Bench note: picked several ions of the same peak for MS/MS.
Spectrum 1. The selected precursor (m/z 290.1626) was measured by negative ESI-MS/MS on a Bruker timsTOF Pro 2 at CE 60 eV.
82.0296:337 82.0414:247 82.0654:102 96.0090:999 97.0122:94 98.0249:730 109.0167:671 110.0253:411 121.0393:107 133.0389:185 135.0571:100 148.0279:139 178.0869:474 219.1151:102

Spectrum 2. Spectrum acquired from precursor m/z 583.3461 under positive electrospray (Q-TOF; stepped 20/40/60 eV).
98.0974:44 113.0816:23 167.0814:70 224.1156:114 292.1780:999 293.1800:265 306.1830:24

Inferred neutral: 291.1699 from 290.1626 as [M-H]-, 291.1694 from 583.3461 as [2M+H]+
FORMULA	C14H21N5O2
FRAGMENTS	from the [M-H]- precursor, 178.0869 C10H12NO2-, 110.0253 C5H4NO2-, 98.0249 C4H4NO2-, 96.0090 C4H2NO2-, 82.0296 C4H4NO-
SMILES	Cn1nncc1CNC(=O)C1CC(=O)N(C2CCCC2)C1
NAME	1-cyclopentyl-N-[(1-methyl-1H-1,2,3-triazol-5-yl)methyl]-5-oxopyrrolidine-3-carboxamide
